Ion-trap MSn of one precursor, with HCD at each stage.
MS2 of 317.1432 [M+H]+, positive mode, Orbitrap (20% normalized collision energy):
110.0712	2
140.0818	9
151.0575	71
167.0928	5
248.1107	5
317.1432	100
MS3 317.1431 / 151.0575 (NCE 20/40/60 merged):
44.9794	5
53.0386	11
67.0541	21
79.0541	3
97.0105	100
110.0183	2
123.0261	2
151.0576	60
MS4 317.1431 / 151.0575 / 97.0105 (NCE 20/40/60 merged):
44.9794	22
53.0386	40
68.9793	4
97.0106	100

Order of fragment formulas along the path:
C16H21N4OS+, minus C7H10N4O gives C9H11S+, minus C4H6 gives C5H5S+
Which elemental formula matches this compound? C16H20N4OS
Compound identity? (3-((1H-1,2,4-triazol-1-yl)methyl)azetidin-1-yl)(1-(thiophen-2-yl)cyclopentyl)methanone
Elucidated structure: O=C(N1CC(Cn2cncn2)C1)C1(c2cccs2)CCCC1
